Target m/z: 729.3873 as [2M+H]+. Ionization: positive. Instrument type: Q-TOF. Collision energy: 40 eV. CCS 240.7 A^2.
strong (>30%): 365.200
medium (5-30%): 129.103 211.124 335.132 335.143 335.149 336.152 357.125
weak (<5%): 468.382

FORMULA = C21H24N4O2
FRAGMENTS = 335.149 C19H19N4O2+; 211.124 C14H15N2+; 129.103 C6H13N2O+
SMILES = CN1CC(NC(=O)NCCn2c3ccccc3c3ccccc32)CCC1=O
